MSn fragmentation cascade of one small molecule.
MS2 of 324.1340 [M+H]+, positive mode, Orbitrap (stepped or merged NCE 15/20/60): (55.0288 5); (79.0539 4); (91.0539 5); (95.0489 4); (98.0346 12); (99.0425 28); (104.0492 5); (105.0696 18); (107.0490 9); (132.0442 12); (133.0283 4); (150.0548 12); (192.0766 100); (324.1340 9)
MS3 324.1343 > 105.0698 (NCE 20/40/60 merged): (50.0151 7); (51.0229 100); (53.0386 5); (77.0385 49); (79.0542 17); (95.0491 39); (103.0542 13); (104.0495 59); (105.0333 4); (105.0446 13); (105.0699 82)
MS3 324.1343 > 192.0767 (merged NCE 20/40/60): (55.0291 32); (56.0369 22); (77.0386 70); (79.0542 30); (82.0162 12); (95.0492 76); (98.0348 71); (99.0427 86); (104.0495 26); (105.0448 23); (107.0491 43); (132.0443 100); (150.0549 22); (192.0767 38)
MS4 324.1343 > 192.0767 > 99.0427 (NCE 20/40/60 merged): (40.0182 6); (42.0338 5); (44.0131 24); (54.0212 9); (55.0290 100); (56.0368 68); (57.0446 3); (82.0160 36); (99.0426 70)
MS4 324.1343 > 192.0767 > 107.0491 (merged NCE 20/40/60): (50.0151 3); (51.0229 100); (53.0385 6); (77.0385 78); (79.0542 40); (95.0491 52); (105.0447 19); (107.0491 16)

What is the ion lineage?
C18H18N3O3+ -(C10H9N3O3)-> C8H9+
C18H18N3O3+ -(C9H8O)-> C9H10N3O2+ -(C6H5O)-> C3H5N3O+
C18H18N3O3+ -(C9H8O)-> C9H10N3O2+ -(C2H3N3O)-> C7H7O+
Formula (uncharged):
C18H17N3O3
Proposed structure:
O=C(CCc1ccccc1)Nc1nnc(COc2ccccc2)o1
